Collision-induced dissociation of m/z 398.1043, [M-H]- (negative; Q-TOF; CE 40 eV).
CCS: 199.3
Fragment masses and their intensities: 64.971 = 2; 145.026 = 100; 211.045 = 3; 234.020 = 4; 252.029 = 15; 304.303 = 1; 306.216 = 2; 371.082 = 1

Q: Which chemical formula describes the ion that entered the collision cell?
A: C19H19F3NO3S-
Q: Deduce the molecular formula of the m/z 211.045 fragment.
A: C10H11O3S-
Q: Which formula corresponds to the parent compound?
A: C19H20F3NO3S
Q: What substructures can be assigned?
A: sulfonamide; benzene ring; trifluoromethyl
Q: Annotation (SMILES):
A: CC(NS(=O)(=O)CCc1ccc2c(c1)CCO2)c1cccc(C(F)(F)F)c1
